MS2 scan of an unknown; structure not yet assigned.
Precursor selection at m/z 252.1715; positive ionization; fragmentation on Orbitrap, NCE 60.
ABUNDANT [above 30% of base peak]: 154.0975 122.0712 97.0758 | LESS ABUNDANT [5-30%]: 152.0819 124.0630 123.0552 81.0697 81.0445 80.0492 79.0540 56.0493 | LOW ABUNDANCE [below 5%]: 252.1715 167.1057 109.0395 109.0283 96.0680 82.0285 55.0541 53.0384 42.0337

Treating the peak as [M+H]+ leaves a neutral of 252.1715 - 1.0073 = 251.1642 Da.
At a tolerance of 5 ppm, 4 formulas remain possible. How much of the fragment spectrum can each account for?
C10H22FN3O3 -1.2 ppm, 10%
C11H26NO3P -3.2 ppm, 10%
C13H21N3O2 +3.4 ppm, 99%
Top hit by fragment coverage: C13H21N3O2 [+3.4 ppm, RDBE 5]
Here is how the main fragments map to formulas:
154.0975 C7H12N3O+, loss of C6H10O
152.0819 C7H10N3O+, loss of C6H12O
123.0552 C6H7N2O+, loss of C7H15NO
122.0712 C6H8N3+, loss of C7H14O2
97.0758 C5H9N2+, loss of C8H13NO2
81.0697 C6H9+, loss of C7H13N3O2
56.0493 C3H6N+, loss of C10H16N2O2
Product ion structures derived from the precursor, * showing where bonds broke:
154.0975 *N(C)c1cc(C)nc(OC)n1
152.0819 *N(C)c1cc(C)nc(OC)n1
123.0552 *c1cc(C)nc(OC)n1
122.0712 *c1nc(C)cc(N(*)C)n1
Structure: COc1nc(C)cc(N(C)CC2(O)CCCC2)n1 (C13H21N3O2).
